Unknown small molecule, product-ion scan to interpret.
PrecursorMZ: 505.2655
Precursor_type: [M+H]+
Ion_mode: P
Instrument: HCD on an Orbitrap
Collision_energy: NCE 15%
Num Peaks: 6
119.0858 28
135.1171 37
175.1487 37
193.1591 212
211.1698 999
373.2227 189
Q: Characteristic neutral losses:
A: C5H8O4 (an anhydropentose) to 373.2227
Q: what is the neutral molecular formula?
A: C24H40O11
Q: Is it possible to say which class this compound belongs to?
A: Fatty acyl glycosides
Q: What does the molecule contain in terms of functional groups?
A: ketone, alcohol, glycoside
Q: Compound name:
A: 2-Cyclohexen-1-one, 3,5,5-trimethyl-4-(3-((6-O-beta-D-xylopyranosyl-beta-D-glucopyranosyl)oxy)butyl)-
Q: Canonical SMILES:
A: CC1=CC(=O)CC(C)(C)C1CCC(C)OC1OC(COC2OCC(O)C(O)C2O)C(O)C(O)C1O
